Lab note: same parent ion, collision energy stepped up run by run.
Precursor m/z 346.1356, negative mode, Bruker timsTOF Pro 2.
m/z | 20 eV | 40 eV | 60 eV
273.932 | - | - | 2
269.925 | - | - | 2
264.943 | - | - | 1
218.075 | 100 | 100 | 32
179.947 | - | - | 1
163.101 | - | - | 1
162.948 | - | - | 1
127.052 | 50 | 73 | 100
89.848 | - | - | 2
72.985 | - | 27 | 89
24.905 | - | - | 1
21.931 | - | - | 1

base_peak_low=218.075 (C11H12N3S-); base_peak_high=127.052 (C5H7N2O2-)
Fragmented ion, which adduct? [M-H]-
Give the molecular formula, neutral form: C16H21N5O2S
What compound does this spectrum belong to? N-ethyl-2-({[5-(2-phenylpropan-2-yl)-1,3,4-thiadiazol-2-yl]carbamoyl}amino)acetamide
Structure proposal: c1ccccc1C(C)(C)c1nnc(NC(=O)NCC(=O)NCC)s1
